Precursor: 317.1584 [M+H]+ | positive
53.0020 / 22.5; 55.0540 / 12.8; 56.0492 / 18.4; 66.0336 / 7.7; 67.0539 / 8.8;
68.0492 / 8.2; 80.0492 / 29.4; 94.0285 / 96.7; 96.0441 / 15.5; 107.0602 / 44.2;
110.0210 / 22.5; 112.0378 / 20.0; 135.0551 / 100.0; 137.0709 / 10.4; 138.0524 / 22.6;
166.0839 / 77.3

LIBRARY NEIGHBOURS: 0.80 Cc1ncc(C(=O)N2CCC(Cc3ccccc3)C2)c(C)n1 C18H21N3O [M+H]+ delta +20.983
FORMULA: C14H19F3N4O
SMILES: Cc1ncc(C(=O)NC2CCCN(CC(F)(F)F)C2)c(C)n1
INSTRUMENT: Orbitrap ID-X
COLLISION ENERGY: 60% (normalized)
